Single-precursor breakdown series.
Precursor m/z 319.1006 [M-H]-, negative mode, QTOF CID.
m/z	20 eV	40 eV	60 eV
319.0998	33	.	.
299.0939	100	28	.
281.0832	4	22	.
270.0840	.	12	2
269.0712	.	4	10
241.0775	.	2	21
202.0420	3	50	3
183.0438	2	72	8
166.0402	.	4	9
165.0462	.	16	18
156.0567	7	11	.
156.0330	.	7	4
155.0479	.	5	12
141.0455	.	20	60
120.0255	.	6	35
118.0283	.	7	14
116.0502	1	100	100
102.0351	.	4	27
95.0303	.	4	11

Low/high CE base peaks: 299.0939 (C18H11N4O-) / 116.0502 (C8H6N-).
{"formula": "C18H13FN4O", "smiles": "c1(-c2ccccc2F)[nH]ncc1NC(=O)c1cccc(C#N)c1C"}
